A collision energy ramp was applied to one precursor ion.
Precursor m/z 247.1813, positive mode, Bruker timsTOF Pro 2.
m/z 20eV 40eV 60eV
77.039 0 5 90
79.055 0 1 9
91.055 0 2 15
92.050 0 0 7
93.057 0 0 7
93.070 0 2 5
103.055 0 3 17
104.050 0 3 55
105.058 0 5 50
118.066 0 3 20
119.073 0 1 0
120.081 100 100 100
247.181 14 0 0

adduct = [M+H]+
formula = C15H22N2O
name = N-cyclohexyl-2-[methyl(phenyl)amino]acetamide
smiles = CN(CC(=O)NC1CCCCC1)c1ccccc1
